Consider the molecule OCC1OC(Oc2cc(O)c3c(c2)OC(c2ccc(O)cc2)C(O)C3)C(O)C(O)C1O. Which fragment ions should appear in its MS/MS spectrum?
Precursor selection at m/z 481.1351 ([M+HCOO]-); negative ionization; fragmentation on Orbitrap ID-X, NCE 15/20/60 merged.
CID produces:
INTENSE (above 30% of base peak)	273.0751 [C15H13O5-]
MODERATE (5-30%)	97.0292 [C5H5O2-], 123.0448 [C7H7O2-], 137.0241 [C7H5O3-], 139.0398 [C7H7O3-], 187.0758 [C12H11O2-], 189.0551 [C11H9O3-], 205.0862, 435.1270 [C21H23O10-]
FAINT (below 5%)	93.0342 [C6H5O-], 95.0499 [C6H7O-], 125.0241 [C6H5O3-], 133.0292 [C8H5O2-], 135.0449 [C8H7O2-], 138.0319 [C7H6O3-], 161.0242 [C9H5O3-], 166.0268 [C8H6O4-], 229.0858 [C14H13O3-], 255.0651 [C15H11O4-], 299.0752 [C13H15O8-]
